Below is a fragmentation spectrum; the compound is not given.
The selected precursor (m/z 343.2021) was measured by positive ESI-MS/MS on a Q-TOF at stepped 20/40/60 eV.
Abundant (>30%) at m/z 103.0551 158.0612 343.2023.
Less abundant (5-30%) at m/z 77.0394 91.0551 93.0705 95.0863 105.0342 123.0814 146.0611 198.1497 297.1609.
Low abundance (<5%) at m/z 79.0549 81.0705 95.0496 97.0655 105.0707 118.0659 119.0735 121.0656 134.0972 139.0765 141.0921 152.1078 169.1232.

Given [M+H]+, one obtains M = 343.2021 - 1.0073 = 342.1948 Da.
39 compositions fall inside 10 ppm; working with C20H26N2O3 (+1.4 ppm; RDBE 9).
Sub-formulas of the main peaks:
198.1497 C11H20NO2+, loss of C9H7NO
158.0612 C10H8NO+, loss of C10H19NO2
146.0611 C9H8NO+, loss of C11H19NO2
123.0814 C8H11O+, loss of C12H16N2O2
103.0551 C8H7+, loss of C12H20N2O3
Annotation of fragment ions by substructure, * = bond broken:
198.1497 *CNC1CC(OCC)C12CCOCC2
158.0612 *Cc1ncc(-c2ccccc2)o1
146.0611 *c1ncc(-c2ccccc2)o1
123.0814 *C1CC(*)C12CCOCC2
These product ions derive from CCOC1CC(NCc2ncc(-c3ccccc3)o2)C12CCOCC2, molecular formula C20H26N2O3.
